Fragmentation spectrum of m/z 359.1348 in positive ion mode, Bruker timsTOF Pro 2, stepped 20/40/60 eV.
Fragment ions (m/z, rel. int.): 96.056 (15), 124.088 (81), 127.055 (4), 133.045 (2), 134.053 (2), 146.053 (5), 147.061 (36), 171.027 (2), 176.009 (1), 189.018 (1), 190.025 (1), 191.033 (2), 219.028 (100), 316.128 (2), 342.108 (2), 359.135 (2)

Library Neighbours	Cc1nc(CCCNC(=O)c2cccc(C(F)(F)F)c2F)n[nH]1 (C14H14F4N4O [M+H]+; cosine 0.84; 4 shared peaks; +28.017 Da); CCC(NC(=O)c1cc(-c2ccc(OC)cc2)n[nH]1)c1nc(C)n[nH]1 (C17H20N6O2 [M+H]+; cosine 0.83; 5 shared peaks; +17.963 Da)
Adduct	[M+H]+
Formula	C18H19FN4OS
Fragments	219.028 C12H8FOS+
Rdbe	11
Smiles	Cc1sc(C(=O)NCc2nn(CC)nc2C)cc1-c1ccc(F)cc1
Name	N-[(2-ethyl-5-methyl-2H-1,2,3-triazol-4-yl)methyl]-4-(4-fluorophenyl)-5-methylthiophene-2-carboxamide
